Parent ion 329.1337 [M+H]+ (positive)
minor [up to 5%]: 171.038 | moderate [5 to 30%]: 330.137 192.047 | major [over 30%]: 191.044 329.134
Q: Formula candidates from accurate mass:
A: C23H17FO (+0.2 ppm), C13H15F3N6O (+1.5 ppm), C11H21FN2O8 (-5.4 ppm), C13H20F4N2OS (+9.7 ppm); 58 CHNOPSFCl formulas within 10 ppm
Q: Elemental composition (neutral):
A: C13H15F3N6O
Q: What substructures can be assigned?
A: amide; pyrazole; trifluoromethyl
Q: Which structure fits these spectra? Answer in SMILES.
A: Cc1nn(CC(F)(F)F)cc1C(=O)Nc1nnc(C)n1C1CC1
Q: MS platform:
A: Bruker timsTOF Pro 2
Q: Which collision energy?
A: stepped 20/40/60 eV
Q: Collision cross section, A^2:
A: 172.0
